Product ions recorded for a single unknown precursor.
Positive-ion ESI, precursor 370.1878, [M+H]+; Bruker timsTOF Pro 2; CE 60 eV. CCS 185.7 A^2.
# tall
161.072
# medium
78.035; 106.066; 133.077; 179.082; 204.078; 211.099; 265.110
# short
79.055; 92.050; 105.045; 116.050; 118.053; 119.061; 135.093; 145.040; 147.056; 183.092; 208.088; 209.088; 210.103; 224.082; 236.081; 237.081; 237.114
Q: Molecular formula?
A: C19H23N5O3
Q: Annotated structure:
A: O=C(NCC1CCn2ncc(C(=O)N3CCOCC3)c2C1)c1ccccn1
